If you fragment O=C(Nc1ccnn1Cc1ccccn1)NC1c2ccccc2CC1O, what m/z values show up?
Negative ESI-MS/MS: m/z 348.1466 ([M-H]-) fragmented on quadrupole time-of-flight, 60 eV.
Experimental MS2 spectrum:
- m/z 67.0309, Int. 158
- m/z 81.0333, Int. 637
- m/z 94.0409, Int. 134
- m/z 116.0506, Int. 59
- m/z 118.0649, Int. 53
- m/z 128.0493, Int. 78
- m/z 130.0416, Int. 884
- m/z 132.0553, Int. 70
- m/z 144.0424, Int. 70
- m/z 144.0482, Int. 227
- m/z 146.0608, Int. 1000
- m/z 171.0679, Int. 94
CCS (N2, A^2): 185.9
